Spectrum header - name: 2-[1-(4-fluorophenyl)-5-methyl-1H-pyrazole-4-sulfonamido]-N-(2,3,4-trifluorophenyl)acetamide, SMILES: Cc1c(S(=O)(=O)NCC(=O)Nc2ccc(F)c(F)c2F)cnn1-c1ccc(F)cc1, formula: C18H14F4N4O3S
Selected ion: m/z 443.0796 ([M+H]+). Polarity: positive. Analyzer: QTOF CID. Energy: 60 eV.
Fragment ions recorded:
95.029;998 [C6H4F+]
122.040;999
123.038;267
124.056;148
135.048;110
161.051;96 [C9H6FN2+]
175.067;148 [C10H8FN2+]
176.075;838
